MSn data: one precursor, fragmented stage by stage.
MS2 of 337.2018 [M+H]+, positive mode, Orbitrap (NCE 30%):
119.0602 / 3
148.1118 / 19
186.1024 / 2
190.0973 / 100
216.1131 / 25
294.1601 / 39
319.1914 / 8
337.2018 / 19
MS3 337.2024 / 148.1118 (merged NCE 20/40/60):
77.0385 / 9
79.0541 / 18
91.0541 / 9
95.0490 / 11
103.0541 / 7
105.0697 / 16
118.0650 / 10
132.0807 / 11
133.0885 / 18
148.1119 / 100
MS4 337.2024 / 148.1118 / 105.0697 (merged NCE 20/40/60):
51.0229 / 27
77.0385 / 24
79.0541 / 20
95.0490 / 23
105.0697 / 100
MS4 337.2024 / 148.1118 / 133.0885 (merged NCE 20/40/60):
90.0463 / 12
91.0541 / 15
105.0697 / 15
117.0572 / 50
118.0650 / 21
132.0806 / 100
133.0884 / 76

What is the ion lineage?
C20H25N4O+, minus C10H11N3O gives C10H14N+, minus C2H5N gives C8H9+
C20H25N4O+, minus C10H11N3O gives C10H14N+, minus CH3 gives C9H11N+
Formula: C20H24N4O
Smiles: c1(C2CC2)cc(C(=O)N2CCN(c3cc(C)ccc3C)CC2)ncn1
